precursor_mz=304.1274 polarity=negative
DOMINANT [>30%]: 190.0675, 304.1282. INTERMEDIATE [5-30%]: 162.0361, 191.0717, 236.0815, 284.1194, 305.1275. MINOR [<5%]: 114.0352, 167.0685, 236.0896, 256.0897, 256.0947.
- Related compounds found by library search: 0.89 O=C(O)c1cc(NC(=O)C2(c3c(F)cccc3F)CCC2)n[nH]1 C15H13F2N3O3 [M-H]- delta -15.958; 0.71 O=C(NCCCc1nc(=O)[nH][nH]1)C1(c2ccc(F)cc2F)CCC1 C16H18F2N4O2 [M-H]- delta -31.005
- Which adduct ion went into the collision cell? [M-H]-
- Monoisotopic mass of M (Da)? 305.1340
- Deduce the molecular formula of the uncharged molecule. C16H17F2N3O
- NEUTRAL_LOSSES: FH (hydrogen fluoride) to 284.1194
- Can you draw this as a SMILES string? O=C(NCCc1cn[nH]c1)C1(c2c(F)cccc2F)CCC1
- Which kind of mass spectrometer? Bruker timsTOF Pro 2
- Energy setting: 20 eV
- Collision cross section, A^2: 165.9
